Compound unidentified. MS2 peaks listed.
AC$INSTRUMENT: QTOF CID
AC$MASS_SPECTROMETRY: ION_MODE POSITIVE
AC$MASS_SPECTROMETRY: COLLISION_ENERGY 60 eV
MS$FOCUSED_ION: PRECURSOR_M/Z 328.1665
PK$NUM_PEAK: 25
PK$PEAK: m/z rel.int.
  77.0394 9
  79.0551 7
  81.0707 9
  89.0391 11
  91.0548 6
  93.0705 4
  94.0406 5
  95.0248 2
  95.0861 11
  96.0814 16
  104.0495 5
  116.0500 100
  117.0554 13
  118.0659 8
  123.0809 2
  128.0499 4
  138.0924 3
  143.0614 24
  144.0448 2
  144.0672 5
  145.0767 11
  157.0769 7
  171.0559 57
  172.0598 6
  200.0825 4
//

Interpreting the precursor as [M+H]+ gives M = 328.1665 - 1.0073, i.e. 327.1592 Da.
A 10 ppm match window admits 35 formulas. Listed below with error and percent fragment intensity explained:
C11H21N9OS +0.8 ppm, 74%
C18H21N3O3 +2.8 ppm, 97%
C12H22N7O2P +6.0 ppm, 74%
C11H18FN9O2 +7.6 ppm, 74%
C13H19F2N7O -8.2 ppm, 74%
Note: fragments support C18H21N3O3 best. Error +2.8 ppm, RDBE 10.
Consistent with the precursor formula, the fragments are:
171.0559 C10H7N2O+, loss of C8H15NO2
145.0767 C9H9N2+, loss of C9H13NO3
143.0614 C9H7N2+, loss of C9H15NO3
118.0659 C8H8N+, loss of C10H14N2O3
96.0814 C6H10N+, loss of C12H12N2O3
95.0861 C7H11+, loss of C11H11N3O3
81.0707 C6H9+, loss of C12H13N3O3
79.0551 C6H7+, loss of C12H15N3O3
77.0394 C6H5+, loss of C12H17N3O3; phenyl
Answer: C18H21N3O3, O=C(O)CCC1CCCN(C(=O)c2cncn2-c2ccccc2)C1
